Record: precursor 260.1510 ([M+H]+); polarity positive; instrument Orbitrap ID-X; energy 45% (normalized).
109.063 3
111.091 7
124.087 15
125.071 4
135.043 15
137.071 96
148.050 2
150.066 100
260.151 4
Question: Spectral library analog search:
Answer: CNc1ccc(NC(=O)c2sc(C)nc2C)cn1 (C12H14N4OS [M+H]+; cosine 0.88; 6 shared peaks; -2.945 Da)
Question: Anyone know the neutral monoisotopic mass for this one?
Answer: 259.1433
Question: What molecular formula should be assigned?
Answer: C13H17N5O
Question: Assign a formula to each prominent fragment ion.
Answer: 150.066 C7H8N3O+, 137.071 C7H9N2O+, 135.043 C6H5N3O+, 125.071 C6H9N2O+, 124.087 C6H10N3+, 111.091 C6H11N2+, 109.063 C5H7N3+
Question: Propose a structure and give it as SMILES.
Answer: CNc1ccc(NC(=O)c2c(C)nn(C)c2C)cn1
